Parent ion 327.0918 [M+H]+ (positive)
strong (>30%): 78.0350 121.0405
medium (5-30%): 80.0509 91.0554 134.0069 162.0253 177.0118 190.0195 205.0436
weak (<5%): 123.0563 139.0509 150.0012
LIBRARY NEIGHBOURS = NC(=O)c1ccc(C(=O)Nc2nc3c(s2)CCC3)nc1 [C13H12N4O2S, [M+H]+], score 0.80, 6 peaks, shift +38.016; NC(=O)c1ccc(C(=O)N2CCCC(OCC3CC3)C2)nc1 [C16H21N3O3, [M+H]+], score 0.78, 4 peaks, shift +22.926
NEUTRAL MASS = 326.0837
CANDIDATE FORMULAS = C16H14N4O2S (+2.4 ppm), C8H18F4N4OS2 (-4.0 ppm), C9H11FN10OS (+7.1 ppm), C8H13ClF2N8O2 (+8.3 ppm); 84 CHNOPSFCl formulas within 10 ppm
FORMULA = C16H14N4O2S
FRAGMENTS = 205.0436 C10H9N2OS+, 190.0195 C9H6N2OS+, 162.0253 C8H6N2S+, 121.0405 C6H5N2O+, 78.0350 C5H4N+
SMILES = CCc1ccc2nc(NC(=O)c3ccc(C(N)=O)cn3)sc2c1
NAME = N2-(6-ethyl-1,3-benzothiazol-2-yl)pyridine-2,5-dicarboxamide
INSTRUMENT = Bruker timsTOF Pro 2
COLLISION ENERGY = 60 eV
CCS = 179.9
